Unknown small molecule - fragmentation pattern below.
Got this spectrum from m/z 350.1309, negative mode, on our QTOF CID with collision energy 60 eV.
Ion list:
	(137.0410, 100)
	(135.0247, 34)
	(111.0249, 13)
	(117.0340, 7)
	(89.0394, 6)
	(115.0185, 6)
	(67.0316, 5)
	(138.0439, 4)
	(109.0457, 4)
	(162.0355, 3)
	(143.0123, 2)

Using [M-H]-, the arithmetic 350.1309 + 1.0073 gives 351.1382 Da for M.
Got 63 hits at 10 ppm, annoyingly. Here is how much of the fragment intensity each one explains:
C20H18FN3O2 -0.4 ppm, 100%
C10H16F3N9O2 +0.8 ppm, 100%
C17H19F2N3O3 -3.6 ppm, 100%
C13H15F2N9O +4.0 ppm, 100%
Coverage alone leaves C20H18FN3O2 and C10H16F3N9O2 tied. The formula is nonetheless C20H18FN3O2 (-0.4 ppm, RDBE 13).
Breaking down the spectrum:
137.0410 C8H6FO-, loss of C12H11N3O
135.0247 C8H4FO-, loss of C12H13N3O
117.0340 C8H5O-, loss of C12H12FN3O
115.0185 C8H3O-, loss of C12H14FN3O
111.0249 C6H4FO-, loss of C14H13N3O
109.0457 C7H6F-, loss of C13H11N3O2
89.0394 C7H5-, loss of C13H12FN3O2
Spectrum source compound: O=C(NCc1cccc(Cn2cccn2)c1)C1Cc2cc(F)ccc2O1, C20H18FN3O2.
